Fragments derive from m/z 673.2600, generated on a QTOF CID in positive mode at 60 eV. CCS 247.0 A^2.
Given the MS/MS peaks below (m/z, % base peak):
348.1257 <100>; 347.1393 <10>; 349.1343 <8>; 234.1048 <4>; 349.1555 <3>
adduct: [2M+Na]+
formula: C16H23NO4S
smiles: CS(=O)(=O)c1ccc(OCC(=O)NC2CCCCCC2)cc1
